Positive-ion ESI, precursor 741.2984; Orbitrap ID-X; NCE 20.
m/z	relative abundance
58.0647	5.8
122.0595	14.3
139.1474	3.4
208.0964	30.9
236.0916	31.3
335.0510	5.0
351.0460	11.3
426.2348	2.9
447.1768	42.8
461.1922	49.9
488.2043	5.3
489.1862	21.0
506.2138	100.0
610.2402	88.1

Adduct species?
[M+H]+
Monoisotopic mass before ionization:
740.2914
Formula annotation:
C37H48N4O8S2
Write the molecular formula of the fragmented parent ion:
C37H49N4O8S2+
For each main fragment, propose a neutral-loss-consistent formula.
610.2402 C32H40N3O5S2+; 506.2138 C25H36N3O4S2+; 447.1768 C23H31N2O3S2+; 236.0916 C12H14NO4+; 208.0964 C11H14NO3+
State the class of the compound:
Organic acids and derivatives > Carboxylic acids and derivatives > Amino acids, peptides, and analogues
Structural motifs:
carboxylic acid, amide, phenol, aniline nitrogen, sulfonamide, thioether, benzene ring
Predicted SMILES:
CCCCC1(CCCC)CN(c2ccccc2)c2cc(SC)c(OCC(=O)NC(C(=O)NC(CC)C(=O)O)c3ccc(O)cc3)cc2S(=O)(=O)N1
Structure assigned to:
Odevixibat
